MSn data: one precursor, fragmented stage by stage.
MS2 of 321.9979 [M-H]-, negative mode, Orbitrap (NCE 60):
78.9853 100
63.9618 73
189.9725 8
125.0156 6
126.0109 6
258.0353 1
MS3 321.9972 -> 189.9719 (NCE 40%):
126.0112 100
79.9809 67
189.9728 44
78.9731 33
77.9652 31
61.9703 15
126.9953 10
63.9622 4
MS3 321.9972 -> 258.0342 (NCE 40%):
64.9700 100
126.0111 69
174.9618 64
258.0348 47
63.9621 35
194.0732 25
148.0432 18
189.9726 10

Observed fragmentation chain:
C11H13ClNO4S2- -(O2S)-> C11H13ClNO2S-
{"formula": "C11H14ClNO4S2", "smiles": "c1cc(S(=O)(=O)NC2(C)CCS(=O)(=O)C2)ccc1Cl"}
